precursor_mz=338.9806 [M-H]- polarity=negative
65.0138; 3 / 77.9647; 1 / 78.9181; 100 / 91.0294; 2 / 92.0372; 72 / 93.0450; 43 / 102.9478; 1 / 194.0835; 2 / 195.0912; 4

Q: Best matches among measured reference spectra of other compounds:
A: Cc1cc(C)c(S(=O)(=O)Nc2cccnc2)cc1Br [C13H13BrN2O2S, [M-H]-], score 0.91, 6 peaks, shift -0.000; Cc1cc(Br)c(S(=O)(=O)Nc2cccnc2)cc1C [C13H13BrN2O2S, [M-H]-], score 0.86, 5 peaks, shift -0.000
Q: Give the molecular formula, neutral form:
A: C13H13BrN2O2S
Q: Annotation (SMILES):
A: Cc1cc(Br)c(S(=O)(=O)Nc2ccncc2)cc1C
Q: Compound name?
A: 2-bromo-4,5-dimethyl-N-(4-pyridinyl)benzenesulfonamide
Q: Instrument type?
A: Orbitrap ID-X
Q: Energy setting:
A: 60% (normalized)
